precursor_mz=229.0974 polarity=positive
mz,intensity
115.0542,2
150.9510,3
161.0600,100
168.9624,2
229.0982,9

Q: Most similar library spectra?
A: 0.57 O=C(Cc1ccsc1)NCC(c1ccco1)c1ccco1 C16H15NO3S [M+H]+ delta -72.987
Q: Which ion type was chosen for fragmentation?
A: [M+H]+
Q: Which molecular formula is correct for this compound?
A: C13H12N2O2
Q: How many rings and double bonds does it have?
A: 9
Q: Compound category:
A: Phenylpropanoids and polyketides > Cinnamic acids and derivatives > Cinnamic acids
Q: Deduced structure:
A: O=C(O)C=Cc1ccc(Cn2ccnc2)cc1
Q: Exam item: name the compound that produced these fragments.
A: ozagrel
Q: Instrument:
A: Orbitrap ID-X
Q: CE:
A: NCE 20%
